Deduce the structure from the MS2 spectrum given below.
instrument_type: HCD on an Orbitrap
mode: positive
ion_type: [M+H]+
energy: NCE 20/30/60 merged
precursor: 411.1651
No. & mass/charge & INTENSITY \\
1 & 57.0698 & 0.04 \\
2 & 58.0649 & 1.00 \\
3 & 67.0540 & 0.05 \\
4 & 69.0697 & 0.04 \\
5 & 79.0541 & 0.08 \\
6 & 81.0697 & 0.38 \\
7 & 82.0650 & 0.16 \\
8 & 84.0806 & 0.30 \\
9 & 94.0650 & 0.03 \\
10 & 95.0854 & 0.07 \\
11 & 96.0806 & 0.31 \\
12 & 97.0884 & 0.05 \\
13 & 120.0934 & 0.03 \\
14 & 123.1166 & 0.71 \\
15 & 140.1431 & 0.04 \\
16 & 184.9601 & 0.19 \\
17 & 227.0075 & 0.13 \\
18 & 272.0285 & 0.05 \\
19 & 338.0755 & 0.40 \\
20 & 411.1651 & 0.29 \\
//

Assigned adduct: [M+H]+. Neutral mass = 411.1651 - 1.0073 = 410.1578 Da.
Elemental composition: C20H31BrN2O2, +2.3 ppm, RDBE 6.
Explaining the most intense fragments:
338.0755 C16H21BrNO2+, loss of C4H11N
227.0075 C10H12BrO+, loss of C10H20N2O
184.9601 C7H6BrO+, loss of C13H26N2O
123.1166 C9H15+, loss of C11H17BrN2O2
96.0806 C6H10N+, loss of C14H22BrNO2
84.0806 C5H10N+, loss of C15H22BrNO2; tetrahydropyridinium (piperidine type)
82.0650 C5H8N+, loss of C15H24BrNO2
81.0697 C6H9+, loss of C14H23BrN2O2
58.0649 C3H8N+, loss of C17H24BrNO2
Candidate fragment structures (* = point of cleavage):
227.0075 *COc1ccc(C(C)C)cc1Br
184.9601 *COc1ccc(*)cc1Br
96.0806 *C(C)(C)NC(*)(C)C
Best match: C1(C)(C)CC(NC(=O)COc2ccc(C(C)C)cc2Br)CC(C)(C)N1 [C20H31BrN2O2]
